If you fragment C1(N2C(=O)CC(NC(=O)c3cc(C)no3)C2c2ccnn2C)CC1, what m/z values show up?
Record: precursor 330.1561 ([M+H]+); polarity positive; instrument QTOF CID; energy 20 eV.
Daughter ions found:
strong (>30%): 245.104 273.099 330.157
medium (5-30%): 204.114 247.120 248.105
weak (<5%): 110.024 123.093 176.119 203.130 220.109
